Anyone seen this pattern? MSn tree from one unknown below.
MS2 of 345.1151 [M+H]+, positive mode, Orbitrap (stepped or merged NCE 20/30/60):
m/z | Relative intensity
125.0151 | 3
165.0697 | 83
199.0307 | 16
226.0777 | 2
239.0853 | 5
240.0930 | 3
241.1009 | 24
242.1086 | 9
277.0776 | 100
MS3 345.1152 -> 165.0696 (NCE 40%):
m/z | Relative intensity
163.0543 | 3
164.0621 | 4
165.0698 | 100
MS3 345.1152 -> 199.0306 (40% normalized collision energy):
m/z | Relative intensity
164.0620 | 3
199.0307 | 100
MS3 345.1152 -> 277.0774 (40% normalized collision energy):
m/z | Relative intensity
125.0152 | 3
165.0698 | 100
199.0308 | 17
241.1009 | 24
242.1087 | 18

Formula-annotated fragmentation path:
C22H18ClN2+ -(C9H9ClN2)-> C13H9+
C22H18ClN2+ -(C9H10N2)-> C13H8Cl+
C22H18ClN2+ -(C3H4N2)-> C19H14Cl+
formula: C22H17ClN2
name: clotrimazole
smiles: Clc1ccccc1C(c1ccccc1)(c1ccccc1)n1ccnc1
